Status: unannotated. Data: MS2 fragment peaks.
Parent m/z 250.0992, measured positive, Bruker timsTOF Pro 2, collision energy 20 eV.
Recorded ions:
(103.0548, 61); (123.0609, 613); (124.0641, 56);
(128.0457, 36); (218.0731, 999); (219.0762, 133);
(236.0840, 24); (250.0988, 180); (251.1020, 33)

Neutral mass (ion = [M+H]+): 250.0992 - 1.0073 = 249.0919 Da.
We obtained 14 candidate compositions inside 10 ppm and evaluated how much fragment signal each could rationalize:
C13H16NO2P +0.2 ppm, 55%
C14H16ClNO -0.5 ppm, 55%
C7H15F4N3S -1.4 ppm, 36%
C12H12FN3O2 +2.3 ppm, 92%
C9H13F2N3O3 -2.3 ppm, 37%
C13H16NO2P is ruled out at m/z 123.0609, a fragment that C12H12FN3O2 explains as C8H8F+.
Looks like C12H12FN3O2 is the answer: fragments fit, +2.3 ppm, RDBE 8.
With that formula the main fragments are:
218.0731 C11H9FN3O+, loss of methanol (CH4O)
128.0457 C4H6N3O2+, loss of C8H7F
123.0609 C8H8F+, loss of C4H5N3O2
Answer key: methyl 1-[2-(2-fluorophenyl)ethyl]-1H-1,2,4-triazole-3-carboxylate (C12H12FN3O2); SMILES O(C)C(=O)c1ncn(CCc2ccccc2F)n1
